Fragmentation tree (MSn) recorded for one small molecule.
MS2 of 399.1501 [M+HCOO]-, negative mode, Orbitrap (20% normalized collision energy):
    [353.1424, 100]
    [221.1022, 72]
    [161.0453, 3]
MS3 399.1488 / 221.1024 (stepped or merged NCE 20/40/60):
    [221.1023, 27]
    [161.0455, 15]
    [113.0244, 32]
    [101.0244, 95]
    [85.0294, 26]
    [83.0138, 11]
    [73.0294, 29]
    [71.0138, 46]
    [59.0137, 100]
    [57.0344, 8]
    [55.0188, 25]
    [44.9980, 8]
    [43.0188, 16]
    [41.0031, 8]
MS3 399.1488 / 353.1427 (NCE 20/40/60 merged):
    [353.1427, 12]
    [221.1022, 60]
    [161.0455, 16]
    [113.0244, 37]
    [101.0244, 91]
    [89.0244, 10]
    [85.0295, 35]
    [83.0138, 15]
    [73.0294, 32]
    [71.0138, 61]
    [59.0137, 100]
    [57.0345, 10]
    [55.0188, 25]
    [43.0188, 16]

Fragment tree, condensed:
C15H27O12-, minus C6H10O6 gives C9H17O6-
C15H27O12-, minus CH2O2 gives C14H25O10-
Empirical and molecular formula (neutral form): C14H26O10. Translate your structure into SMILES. CCCOC1OC(CO)C(O)C(O)C1OC1OCC(O)C(O)C1O.
